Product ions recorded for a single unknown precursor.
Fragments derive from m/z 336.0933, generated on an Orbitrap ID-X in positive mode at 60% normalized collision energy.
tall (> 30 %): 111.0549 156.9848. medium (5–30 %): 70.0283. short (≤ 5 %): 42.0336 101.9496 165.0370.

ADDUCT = [M+H]+
FORMULA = C16H18ClN3OS
SMILES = CN1CCN(c2c(Cl)cccc2NC(=O)c2cccs2)CC1
NAME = N-[3-chloro-2-(4-methyl-1-piperazinyl)phenyl]-2-thiophenecarboxamide
